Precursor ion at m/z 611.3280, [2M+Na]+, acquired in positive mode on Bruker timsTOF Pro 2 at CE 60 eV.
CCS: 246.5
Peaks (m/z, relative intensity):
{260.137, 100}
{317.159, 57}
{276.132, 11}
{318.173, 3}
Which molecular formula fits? C14H22N4O3. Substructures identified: alcohol, urea, piperidine. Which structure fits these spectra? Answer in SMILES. Cc1nonc1CNC(=O)N1CCC2(O)CCCCC2C1.
